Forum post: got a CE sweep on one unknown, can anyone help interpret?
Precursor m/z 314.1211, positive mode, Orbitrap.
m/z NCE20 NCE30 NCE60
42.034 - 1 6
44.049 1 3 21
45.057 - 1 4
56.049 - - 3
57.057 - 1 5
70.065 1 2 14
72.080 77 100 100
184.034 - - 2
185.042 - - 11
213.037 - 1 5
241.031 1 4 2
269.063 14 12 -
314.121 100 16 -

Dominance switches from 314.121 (C18H20NO2S+) to 72.080 (C4H10N+) across the collision energy range.
1. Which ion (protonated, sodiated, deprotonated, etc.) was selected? [M+H]+
2. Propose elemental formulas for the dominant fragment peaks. 269.063 C16H13O2S+; 185.042 C12H9S+; 72.080 C4H10N+; 70.065 C4H8N+; 44.049 C2H6N+
3. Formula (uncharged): C18H19NO2S
4. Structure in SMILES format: CN(C)CCOc1ccc2c(c1)Sc1ccccc1CC2=O
5. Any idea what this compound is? 7-[2-(dimethylamino)ethoxy]dibenzo[b,f]thiepin-10(11H)-one
